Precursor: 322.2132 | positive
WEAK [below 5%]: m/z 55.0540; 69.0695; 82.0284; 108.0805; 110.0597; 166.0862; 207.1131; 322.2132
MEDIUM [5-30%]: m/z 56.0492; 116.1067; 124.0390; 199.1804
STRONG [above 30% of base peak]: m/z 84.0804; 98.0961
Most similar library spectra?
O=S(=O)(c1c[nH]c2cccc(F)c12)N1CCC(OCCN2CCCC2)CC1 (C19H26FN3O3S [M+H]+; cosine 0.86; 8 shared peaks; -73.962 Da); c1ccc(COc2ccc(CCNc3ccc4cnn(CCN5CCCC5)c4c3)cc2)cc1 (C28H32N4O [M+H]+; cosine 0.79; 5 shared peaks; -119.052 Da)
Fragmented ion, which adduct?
[M+H]+
Formulas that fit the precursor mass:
C10H27N9OS (0.0 ppm), C17H27N3O3 (+2.1 ppm), C15H29F2N3S (+2.8 ppm); 7 CHNOPSFCl formulas within 5 ppm
Which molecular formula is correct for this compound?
C17H27N3O3
Fingerprint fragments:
84.0804 = tetrahydropyridinium (piperidine type)
Structure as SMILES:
Cc1cc(CC(=O)N2CCC(OCCN3CCCC3)CC2)on1
Which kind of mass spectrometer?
Orbitrap ID-X
Collision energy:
45% (normalized)
